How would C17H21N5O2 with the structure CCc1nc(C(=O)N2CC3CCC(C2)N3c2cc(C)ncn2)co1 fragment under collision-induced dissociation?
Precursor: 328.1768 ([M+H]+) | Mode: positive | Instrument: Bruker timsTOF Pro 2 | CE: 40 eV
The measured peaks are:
(96.0447 10) [C5H6NO+]|(110.0717 16) [C5H8N3+]|(124.0398 100) [C6H6NO2+]|(148.0872 10) [C8H10N3+]|(160.0878 8) [C9H10N3+]|(188.1188 33) [C11H14N3+]|(219.1133 12) [C12H15N2O2+]|(328.1774 33) [C17H22N5O2+]
